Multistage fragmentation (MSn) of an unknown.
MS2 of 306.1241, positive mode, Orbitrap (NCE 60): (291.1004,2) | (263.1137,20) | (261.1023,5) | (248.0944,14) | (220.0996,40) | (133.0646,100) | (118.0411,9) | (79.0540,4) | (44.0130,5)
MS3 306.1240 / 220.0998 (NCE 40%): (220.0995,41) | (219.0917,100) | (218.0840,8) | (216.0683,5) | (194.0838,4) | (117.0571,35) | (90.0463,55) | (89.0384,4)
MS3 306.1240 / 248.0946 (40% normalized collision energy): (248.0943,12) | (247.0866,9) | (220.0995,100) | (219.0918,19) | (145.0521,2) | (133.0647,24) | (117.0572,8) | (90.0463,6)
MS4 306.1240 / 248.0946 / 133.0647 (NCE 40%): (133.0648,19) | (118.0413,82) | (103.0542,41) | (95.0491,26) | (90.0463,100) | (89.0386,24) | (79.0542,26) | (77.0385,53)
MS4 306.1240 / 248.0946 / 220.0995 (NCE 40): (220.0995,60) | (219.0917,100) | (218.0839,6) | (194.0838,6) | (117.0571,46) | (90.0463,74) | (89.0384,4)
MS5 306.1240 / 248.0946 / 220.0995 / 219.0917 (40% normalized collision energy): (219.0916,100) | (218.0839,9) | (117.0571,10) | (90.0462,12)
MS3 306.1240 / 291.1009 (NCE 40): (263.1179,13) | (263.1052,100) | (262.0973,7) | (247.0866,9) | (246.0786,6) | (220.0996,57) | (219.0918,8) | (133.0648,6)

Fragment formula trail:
C18H16N3O2+, minus C3H4NO2 gives C15H12N2+
C18H16N3O2+, minus C2H4NO gives C16H12N2O+, minus CO gives C15H12N2+, minus H gives C15H11N2+
C18H16N3O2+, minus CH3 gives C17H13N3O2+
By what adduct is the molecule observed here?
[M+H]+
Which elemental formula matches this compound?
C18H15N3O2
Structure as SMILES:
c1cc(C(N)=O)ccc1-c1nccc(-c2ccc(OC)cc2)n1
